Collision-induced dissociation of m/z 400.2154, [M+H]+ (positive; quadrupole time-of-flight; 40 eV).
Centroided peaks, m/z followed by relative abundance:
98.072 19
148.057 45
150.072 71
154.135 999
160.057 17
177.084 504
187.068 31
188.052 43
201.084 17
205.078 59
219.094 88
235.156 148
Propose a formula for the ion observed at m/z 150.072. C9H9FN+
Lost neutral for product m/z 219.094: C9H15N3O
Molecular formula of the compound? C21H26FN5O2
rdbe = 11
What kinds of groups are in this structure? amide; benzene ring; indole; pyrazole; aryl fluoride
Predicted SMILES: CC(=O)NC(Cc1c[nH]c2cc(F)ccc12)C(=O)Nc1cc(CC(C)(C)C)[nH]n1
